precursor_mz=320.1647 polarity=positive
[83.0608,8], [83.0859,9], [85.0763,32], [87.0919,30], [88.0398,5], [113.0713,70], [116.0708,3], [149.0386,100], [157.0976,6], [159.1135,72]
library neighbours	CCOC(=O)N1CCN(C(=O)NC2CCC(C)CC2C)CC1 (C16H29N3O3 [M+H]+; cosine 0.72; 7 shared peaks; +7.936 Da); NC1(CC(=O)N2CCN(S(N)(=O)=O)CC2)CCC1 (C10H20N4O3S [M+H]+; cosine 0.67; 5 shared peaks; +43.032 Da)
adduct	[M+H]+
formula	C13H25N3O4S
fragments	159.1135 C7H15N2O2+, 113.0713 C5H9N2O+, 85.0763 C4H9N2+
rdbe	3
smiles	CCOC(=O)N1CCN(S(=O)(=O)NC2CCCCC2)CC1
instrument	Bruker timsTOF Pro 2
collision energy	40 eV
ccs	173.3
